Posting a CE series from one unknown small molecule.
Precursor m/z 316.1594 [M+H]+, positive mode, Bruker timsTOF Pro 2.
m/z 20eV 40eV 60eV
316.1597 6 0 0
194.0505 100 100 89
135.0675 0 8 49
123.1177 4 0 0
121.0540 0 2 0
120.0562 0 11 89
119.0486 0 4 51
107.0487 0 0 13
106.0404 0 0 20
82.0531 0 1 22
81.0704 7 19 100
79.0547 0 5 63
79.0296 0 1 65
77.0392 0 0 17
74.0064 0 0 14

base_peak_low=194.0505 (C7H8N5S+); base_peak_high=81.0704 (C6H9+)
Fragment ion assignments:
194.0505 C7H8N5S+; 81.0704 C6H9+; 79.0547 C6H7+; 79.0296 C4H3N2+
So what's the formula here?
C16H21N5S
Structural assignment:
Cn1c(SCC2CCC=CCCC2)nnc1-c1cnccn1
